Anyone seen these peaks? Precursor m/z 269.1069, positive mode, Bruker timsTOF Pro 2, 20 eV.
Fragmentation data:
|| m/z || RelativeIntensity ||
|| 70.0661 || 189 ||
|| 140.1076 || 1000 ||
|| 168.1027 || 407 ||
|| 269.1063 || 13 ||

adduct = [M+H]+
formula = C11H16N4O2S
smiles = CC(C)C(=O)N1CCCC1C(=O)Nc1nncs1
